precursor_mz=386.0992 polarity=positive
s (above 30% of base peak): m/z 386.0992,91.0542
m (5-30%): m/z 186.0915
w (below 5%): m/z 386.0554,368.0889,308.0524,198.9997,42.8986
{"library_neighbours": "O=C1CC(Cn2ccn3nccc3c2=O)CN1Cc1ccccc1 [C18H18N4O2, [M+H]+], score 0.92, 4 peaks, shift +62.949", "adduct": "[M+H]+", "candidate_formulas": "C19H19N3O2S2 (+0.1 ppm), C27H15NS (-1.6 ppm), C16H17F6NOS (-4.1 ppm), C21H20ClNO2S (+4.1 ppm), C13H16ClN7O5 (+4.6 ppm); 77 CHNOPSFCl formulas within 5 ppm", "formula": "C19H19N3O2S2", "precursor_ion": "C19H20N3O2S2+", "fragments": "186.0915 C12H12NO+, 91.0542 C7H7+", "smiles": "CSc1nc2ccsc2c(=O)n1CC1CC(=O)N(Cc2ccccc2)C1", "instrument": "Orbitrap ID-X", "collision_energy": "20% (normalized)"}
